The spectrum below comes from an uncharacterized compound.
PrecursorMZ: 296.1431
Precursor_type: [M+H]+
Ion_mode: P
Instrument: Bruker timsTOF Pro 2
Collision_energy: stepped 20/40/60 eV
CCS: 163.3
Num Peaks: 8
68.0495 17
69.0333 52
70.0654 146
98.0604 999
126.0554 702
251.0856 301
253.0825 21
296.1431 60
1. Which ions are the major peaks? 251.0856 C12H15N2O2S+, 126.0554 C6H8NO2+, 98.0604 C5H8NO+, 70.0654 C4H8N+, 69.0333 C4H5O+
2. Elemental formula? C14H21N3O2S
3. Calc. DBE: 6
4. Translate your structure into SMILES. CN(C)C(CNC(=O)CN1CCCC1=O)c1cccs1
